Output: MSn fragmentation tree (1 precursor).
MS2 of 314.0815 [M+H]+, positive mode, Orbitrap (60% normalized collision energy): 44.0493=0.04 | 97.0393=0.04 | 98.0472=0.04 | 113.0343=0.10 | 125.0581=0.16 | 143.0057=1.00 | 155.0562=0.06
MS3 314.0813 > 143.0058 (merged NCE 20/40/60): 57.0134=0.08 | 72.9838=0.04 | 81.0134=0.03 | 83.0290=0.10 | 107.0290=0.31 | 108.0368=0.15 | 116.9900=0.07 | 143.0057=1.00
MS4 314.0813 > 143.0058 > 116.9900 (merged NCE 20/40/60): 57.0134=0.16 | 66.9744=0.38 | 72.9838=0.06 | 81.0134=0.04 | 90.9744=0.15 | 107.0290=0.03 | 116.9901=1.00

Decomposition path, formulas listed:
C12H14ClFN5O2+ -(C5H9N5O2)-> C7H5ClF+ -(C2H2)-> C5H3ClF+
Formula: C12H13ClFN5O2
Smiles: Nc1nonc1C(=O)NCCNCc1c(F)cccc1Cl
